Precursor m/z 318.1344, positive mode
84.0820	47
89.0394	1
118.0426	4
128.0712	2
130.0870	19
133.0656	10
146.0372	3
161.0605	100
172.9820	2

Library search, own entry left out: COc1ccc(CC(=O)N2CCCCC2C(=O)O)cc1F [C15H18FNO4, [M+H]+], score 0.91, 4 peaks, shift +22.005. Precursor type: [M+H]+. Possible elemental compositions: C17H19NO5 (+2.5 ppm), C12H20ClF4N3 (-3.4 ppm), C7H21Cl2N9O (+7.9 ppm); 41 CHNOPSFCl formulas within 10 ppm. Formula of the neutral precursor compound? C17H19NO5. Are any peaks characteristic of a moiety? 84.0820 = tetrahydropyridinium (piperidine type). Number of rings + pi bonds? 9. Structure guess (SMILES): COc1ccc2c(CC(=O)N3CCCCC3C(=O)O)coc2c1. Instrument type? Bruker timsTOF Pro 2. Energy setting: 40 eV. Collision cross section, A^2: 245.1.
